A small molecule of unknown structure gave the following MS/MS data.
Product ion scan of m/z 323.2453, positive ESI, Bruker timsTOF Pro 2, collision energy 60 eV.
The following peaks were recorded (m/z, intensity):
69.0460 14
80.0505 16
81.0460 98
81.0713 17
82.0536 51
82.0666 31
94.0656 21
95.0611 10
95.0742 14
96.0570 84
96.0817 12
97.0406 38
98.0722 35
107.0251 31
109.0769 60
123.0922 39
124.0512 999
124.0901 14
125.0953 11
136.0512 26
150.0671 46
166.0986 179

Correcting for [M+H]+, the parent compound comes out at 323.2453 - 1.0073 = 322.2380 Da.
We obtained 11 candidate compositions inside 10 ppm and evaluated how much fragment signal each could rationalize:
C17H30N4O2 +3.6 ppm, 100%
C12H31ClN8 +6.2 ppm, 68%
C22H30N2 -8.9 ppm, 21%
Since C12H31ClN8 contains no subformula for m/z 124.0901, and C17H30N4O2 yields C8H12O+, the latter is preferred.
Result: C17H30N4O2 explains the most MS/MS signal at +3.6 ppm, RDBE 5.
Annotated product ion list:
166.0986 C8H12N3O+, loss of C9H19NO
150.0671 C7H8N3O+, loss of C10H23NO
124.0512 C5H6N3O+, loss of C12H25NO
123.0922 C7H11N2+, loss of C10H20N2O2
109.0769 C6H9N2+, loss of C11H22N2O2
98.0722 C4H8N3+, loss of C13H23NO2
96.0570 C4H6N3+, loss of C13H25NO2
82.0536 C4H6N2+, loss of C13H25N2O2
81.0460 C4H5N2+, loss of C13H26N2O2
Here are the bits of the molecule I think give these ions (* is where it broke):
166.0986 *C(=O)Nc1cn(C)nc1C(C)C
124.0512 *C(=O)Nc1cn(C)nc1*
123.0922 *c1cn(C)nc1C(C)C
98.0722 *Nc1cn(C)nc1*
Annotation: CC(C)c1nn(C)cc1NC(=O)NCC(C)(C)C1CCOCC1, C17H30N4O2
